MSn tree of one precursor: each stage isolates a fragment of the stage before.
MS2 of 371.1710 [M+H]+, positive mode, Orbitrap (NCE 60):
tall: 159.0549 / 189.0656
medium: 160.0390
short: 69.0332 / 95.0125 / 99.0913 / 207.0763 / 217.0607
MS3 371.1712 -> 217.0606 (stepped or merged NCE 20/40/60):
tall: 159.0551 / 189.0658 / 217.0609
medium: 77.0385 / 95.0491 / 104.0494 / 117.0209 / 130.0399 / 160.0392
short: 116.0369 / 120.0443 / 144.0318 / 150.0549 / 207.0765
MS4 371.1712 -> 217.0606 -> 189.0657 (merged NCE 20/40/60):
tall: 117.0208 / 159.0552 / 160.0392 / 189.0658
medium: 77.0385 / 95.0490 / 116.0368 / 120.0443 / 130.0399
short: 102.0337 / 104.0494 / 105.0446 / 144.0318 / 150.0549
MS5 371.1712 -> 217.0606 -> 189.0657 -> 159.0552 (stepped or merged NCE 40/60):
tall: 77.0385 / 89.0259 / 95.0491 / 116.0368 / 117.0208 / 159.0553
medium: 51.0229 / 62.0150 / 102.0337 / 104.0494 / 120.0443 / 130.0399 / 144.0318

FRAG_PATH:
C19H23N4O4+ -(C8H14N2O)-> C11H9N2O3+ -(CO)-> C10H9N2O2+ -(CH2O)-> C9H7N2O+
Molecular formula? C19H22N4O4
Proposed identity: 3-[2-(4-cyclopropanecarbonylpiperazin-1-yl)-2-oxoethyl]-7-methoxy-3,4-dihydroquinazolin-4-one
Can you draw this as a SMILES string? COc1ccc2c(=O)n(CC(=O)N3CCN(C(=O)C4CC4)CC3)cnc2c1
